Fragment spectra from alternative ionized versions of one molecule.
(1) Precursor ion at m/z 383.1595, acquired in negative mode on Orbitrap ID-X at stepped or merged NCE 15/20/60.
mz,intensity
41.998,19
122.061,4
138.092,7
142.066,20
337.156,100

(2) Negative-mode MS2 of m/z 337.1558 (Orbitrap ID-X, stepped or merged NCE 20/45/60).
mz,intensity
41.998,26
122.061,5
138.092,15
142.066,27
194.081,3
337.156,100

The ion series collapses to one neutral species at 338.1613 from 383.1595 as [M+HCOO]-, 338.1631 from 337.1558 as [M-H]-.
Question: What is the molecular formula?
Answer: C20H22N2O3
Question: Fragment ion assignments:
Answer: from the [M-H]- precursor, 142.066 C10H8N-, 138.092 C8H12NO-, 122.061 C7H8NO-, 41.998 CNO-
Question: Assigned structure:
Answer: O=C(O)C12CCC(C(=O)NCCc3cnc4ccccc4c3)(CC1)C2
